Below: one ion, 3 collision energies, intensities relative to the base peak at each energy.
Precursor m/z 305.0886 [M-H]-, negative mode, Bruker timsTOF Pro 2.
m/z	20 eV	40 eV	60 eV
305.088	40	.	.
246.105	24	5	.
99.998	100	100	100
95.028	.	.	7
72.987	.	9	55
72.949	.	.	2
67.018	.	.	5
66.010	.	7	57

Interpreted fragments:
99.998 C2H2N3S-
Molecular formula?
C14H15FN4OS
Translate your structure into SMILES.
O=C(Nc1nncs1)NC(c1ccc(F)cc1)C1CCC1
